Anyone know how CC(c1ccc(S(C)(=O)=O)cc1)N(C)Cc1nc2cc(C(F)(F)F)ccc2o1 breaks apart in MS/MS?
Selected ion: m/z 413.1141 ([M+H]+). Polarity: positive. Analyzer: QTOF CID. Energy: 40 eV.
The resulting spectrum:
strong (>30%): 121.0654 183.0481 188.0325 [C8H5F3NO+]
weak (<5%): 93.0702 103.0548 [C8H7+] 104.0623 [C8H8+] 226.0901 [C11H16NO2S+] 91.0547 [C7H7+] 77.0390 [C6H5+]
Collision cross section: 193.6
